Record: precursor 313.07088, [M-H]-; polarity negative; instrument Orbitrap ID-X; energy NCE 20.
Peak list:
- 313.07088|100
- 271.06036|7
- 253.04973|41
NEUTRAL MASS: 314.0790
FORMULA: C17H14O6
CLASS: Flavonoids
NP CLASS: Shikimates and Phenylpropanoids > Flavonoids
SMILES: CC(=O)OC1C(=O)c2c(O)cc(O)cc2OC1c1ccccc1
REPORTED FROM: Populus yunnanensis, Populus tristis, Populus trichocarpa, Populus szechuanica and 8 more
